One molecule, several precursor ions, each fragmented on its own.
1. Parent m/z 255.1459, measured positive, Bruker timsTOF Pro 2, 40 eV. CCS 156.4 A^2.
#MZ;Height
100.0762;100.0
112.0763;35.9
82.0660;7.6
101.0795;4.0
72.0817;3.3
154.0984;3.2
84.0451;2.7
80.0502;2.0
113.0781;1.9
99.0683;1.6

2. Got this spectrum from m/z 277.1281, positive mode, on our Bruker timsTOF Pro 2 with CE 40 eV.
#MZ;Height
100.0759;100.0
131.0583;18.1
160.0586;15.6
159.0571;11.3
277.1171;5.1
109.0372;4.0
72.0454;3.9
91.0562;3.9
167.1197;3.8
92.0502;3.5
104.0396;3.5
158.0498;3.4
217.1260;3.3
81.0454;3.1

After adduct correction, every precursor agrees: 254.1386 from 255.1459 as [M+H]+, 254.1389 from 277.1281 as [M+Na]+.
Formula	C11H18N4O3
Fragments	from the [M+Na]+ precursor, 131.0583 C6H8N2Na+; 109.0372 C3H6N2NaO+; 100.0759 C5H10NO+; 92.0502 C6H6N+; 72.0454 C3H6NO+
Smiles	CCc1nc(CN2CCOC(C)C2C(N)=O)no1
Name	(2R,3S)-4-[(5-ethyl-1,2,4-oxadiazol-3-yl)methyl]-2-methylmorpholine-3-carboxamide
